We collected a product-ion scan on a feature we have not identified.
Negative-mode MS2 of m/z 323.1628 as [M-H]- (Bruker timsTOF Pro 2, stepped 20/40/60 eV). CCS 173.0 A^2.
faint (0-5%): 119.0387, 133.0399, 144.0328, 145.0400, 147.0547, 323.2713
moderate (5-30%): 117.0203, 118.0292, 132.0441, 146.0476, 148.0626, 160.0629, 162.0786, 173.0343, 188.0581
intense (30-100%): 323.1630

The [M-H]- assignment implies a neutral mass of 323.1628 + 1.0073 = 324.1701 Da.
At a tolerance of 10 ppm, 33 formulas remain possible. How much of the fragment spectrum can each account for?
C17H20N6O +0.7 ppm, 100%
C14H21FN6O2 -2.9 ppm, 100%
C15H25N4O2P -4.4 ppm, 100%
C16H25ClN4O -5.0 ppm, 100%
Parsimony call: C17H20N6O (+0.7 ppm, RDBE 11) beats C14H21FN6O2, which covers the fragments equally but needs more heteroatom kinds.
Proposed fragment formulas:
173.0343 C7H3N5O-, loss of C10H16N
162.0786 C7H8N5-, loss of C10H11NO
160.0629 C7H6N5-, loss of C10H13NO
148.0626 C6H6N5-, loss of C11H13NO
146.0476 C6H4N5-, loss of C11H15NO
Here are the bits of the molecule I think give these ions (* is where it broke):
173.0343 *C(=O)CN(*)c1ncnc2nc[nH]c12
162.0786 *CN(C)c1ncnc2nc[nH]c12
160.0629 *CN(C)c1ncnc2nc[nH]c12
148.0626 *N(C)c1ncnc2nc[nH]c12
Our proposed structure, CC(CNC(=O)CN(C)c1ncnc2nc[nH]c12)c1ccccc1, matches the formula C17H20N6O.
